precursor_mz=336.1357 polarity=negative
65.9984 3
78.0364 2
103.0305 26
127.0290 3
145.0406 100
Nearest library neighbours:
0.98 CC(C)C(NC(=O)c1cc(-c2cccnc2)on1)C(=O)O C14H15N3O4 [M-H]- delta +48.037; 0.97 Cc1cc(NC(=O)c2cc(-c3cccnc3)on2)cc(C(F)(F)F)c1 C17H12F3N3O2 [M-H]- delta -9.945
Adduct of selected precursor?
[M-H]-
Anyone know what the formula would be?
C19H19N3O3
Annotated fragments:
145.0406 C8H5N2O-; 127.0290 C8H3N2-
SMILES:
CC(C)(C)c1ccc(O)c(NC(=O)c2cc(-c3cccnc3)on2)c1
Which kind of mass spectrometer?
Bruker timsTOF Pro 2
Energy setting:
40 eV
Collision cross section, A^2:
195.3
